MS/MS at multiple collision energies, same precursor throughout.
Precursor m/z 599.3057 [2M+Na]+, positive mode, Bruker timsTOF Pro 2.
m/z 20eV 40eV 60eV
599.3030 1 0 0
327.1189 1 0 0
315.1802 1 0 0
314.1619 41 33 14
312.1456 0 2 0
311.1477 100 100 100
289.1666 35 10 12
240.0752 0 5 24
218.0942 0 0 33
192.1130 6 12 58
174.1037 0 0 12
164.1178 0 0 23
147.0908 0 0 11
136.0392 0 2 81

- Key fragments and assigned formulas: 311.1477 C15H20N4NaO2+; 240.0752 C11H11N3NaO2+; 192.1130 C10H14N3O+; 174.1037 C10H12N3+; 164.1178 C9H14N3+; 147.0908 C9H11N2+; 136.0392 C7H6NO2+
- Determine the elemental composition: C15H20N4O2
- Predicted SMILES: N1(c2cccnc2)CCCC(NC(=O)NC(C)C=C)C1=O
